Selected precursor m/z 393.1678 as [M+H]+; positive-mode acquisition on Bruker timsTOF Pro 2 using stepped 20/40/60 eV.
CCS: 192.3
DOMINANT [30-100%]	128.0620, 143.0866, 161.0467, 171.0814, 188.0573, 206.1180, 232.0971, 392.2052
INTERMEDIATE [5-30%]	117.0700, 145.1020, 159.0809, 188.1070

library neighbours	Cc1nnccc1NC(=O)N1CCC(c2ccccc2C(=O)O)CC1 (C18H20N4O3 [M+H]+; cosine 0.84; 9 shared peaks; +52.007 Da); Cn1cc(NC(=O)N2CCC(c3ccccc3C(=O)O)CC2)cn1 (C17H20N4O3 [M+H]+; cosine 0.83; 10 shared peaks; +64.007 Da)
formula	C20H20N6O3
fragments	232.0971 C13H14NO3+, 206.1180 C12H16NO2+, 188.1070 C12H14NO+, 188.0573 C8H6N5O+, 171.0814 C12H11O+, 145.1020 C11H13+, 143.0866 C11H11+, 128.0620 C10H8+
smiles	O=C(O)c1ccccc1C1CCN(C(=O)Nc2cccnc2-n2cncn2)CC1
